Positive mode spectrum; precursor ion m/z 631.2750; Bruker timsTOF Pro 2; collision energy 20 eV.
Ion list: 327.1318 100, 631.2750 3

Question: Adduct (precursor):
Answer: [2M+Na]+
Question: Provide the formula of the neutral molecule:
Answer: C16H20N2O4
Question: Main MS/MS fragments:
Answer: 327.1318 C16H20N2NaO4+
